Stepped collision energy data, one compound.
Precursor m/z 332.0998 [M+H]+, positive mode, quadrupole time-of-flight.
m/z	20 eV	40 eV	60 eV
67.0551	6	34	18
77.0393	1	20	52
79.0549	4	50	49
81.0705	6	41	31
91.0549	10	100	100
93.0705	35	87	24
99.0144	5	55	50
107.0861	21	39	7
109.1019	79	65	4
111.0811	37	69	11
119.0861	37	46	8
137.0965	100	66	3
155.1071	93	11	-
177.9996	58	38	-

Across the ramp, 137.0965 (C9H13O+) is the base peak at the low end and 91.0549 (C7H7+) at the high end.
- Product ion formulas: 177.9996 C5H8NO2S2+, 155.1071 C9H15O2+, 137.0965 C9H13O+, 119.0861 C9H11+, 111.0811 C7H11O+, 109.1019 C8H13+, 107.0861 C8H11+, 99.0144 C4H5NS+
- Formula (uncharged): C14H21NO4S2
- Structure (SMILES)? CS(=O)(=O)c1ccsc1NC(=O)CCCC1CCOCC1
